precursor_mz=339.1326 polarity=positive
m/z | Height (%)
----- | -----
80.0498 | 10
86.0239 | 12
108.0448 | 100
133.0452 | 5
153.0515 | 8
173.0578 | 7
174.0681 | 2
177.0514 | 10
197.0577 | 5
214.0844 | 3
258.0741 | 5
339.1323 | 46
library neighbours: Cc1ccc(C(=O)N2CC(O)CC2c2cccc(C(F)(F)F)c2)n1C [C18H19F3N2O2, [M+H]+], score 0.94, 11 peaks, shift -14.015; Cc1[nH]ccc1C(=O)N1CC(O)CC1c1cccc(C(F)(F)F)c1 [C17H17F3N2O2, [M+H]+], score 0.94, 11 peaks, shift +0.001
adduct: [M+H]+
formula: C17H17F3N2O2
fragments: 197.0577 C11H8F3+, 177.0514 C11H7F2+, 173.0578 C9H8F3+, 153.0515 C9H7F2+, 133.0452 C9H6F+, 108.0448 C6H6NO+, 86.0239 C3H4NO2+, 80.0498 C5H6N+
smiles: Cn1cccc1C(=O)N1CC(O)CC1c1cccc(C(F)(F)F)c1
instrument: Bruker timsTOF Pro 2
collision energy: 20/40/60 eV combined
ccs: 172.0
